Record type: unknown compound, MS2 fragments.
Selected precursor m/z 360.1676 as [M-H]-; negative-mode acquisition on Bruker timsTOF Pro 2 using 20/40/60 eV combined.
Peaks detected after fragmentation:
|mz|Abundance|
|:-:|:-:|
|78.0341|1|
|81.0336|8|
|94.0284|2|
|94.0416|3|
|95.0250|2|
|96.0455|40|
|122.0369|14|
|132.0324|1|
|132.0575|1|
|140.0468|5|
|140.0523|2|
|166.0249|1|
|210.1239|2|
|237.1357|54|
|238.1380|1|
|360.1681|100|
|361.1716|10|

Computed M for [M-H]-: 360.1676 + 1.0073 = 361.1749
Mass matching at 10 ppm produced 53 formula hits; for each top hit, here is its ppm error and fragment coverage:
C17H23N5O4 -0.4 ppm, 93%
C14H24FN5O5 -3.5 ppm, 93%
C15H22F3N5O2 +6.4 ppm, 93%
Tie-break: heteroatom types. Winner C17H23N5O4 (-0.4 ppm, RDBE 9); runner-up C14H24FN5O5 needs more element kinds.
Fragment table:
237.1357 C11H17N4O2-, loss of C6H5NO2
122.0369 C5H4N3O-, loss of C12H18N2O3
96.0455 C5H6NO-, loss of C12H16N4O3
81.0336 C5H5O-, loss of C12H17N5O3
Fragments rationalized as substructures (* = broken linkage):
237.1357 *Nc1cnn(CC(=O)N2CC(C)OC(C)C2)c1
96.0455 *NCc1ccco1
81.0336 *Cc1ccco1
What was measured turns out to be CC1CN(C(=O)Cn2cc(NC(=O)NCc3ccco3)cn2)CC(C)O1, i.e. C17H23N5O4.
Stereochemistry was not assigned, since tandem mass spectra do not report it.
